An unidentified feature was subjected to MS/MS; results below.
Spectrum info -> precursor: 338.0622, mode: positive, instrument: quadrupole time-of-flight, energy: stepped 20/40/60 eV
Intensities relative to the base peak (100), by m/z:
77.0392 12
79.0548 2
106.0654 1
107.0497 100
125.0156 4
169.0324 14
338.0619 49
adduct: [M+H]+
diagnostic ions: 125.0156 = chlorobenzyl, 77.0392 = phenyl
formula: C16H16ClNO3S
rdbe: 9
groups: amide; benzene ring; aryl chloride
smiles: CS(=O)(=O)c1ccc(CNC(=O)Cc2ccc(Cl)cc2)cc1
